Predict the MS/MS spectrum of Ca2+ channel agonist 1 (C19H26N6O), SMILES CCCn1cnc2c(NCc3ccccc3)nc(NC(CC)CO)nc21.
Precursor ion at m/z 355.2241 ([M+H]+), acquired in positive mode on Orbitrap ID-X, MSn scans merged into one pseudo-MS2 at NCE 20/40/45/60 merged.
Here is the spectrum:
```text
65.0385 [13]
91.0541 [100] = C7H7+
150.0649 [9]
163.0726 [3]
191.1039 [8] = C8H11N6+
192.1120 [8]
205.1200 [3] = C9H13N6+
217.1202 [3] = C10H13N6+
233.1514 [32] = C11H17N6+
241.1198 [4] = C12H13N6+
283.1673 [13] = C15H19N6+
355.2238 [66] = C19H27N6O+
```
